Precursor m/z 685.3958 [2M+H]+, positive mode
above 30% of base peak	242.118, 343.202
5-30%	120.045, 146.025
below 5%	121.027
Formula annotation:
C20H26N2O3
What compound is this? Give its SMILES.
O=C(CC1=CCCCC1)Nc1ccc(C(=O)NC2CCOCC2)cc1
Which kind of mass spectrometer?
Bruker timsTOF Pro 2
CE:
stepped 20/40/60 eV
Collision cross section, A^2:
277.9
